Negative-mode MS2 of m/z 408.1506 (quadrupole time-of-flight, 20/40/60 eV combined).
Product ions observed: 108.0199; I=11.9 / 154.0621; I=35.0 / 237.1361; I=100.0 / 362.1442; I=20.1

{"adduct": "[M+HCOO]-", "formula": "C14H20F3N5O3", "smiles": "CCOC(=O)c1c[nH]n(C2CCN(C(=O)NCC(F)(F)F)CC2)c1=N"}
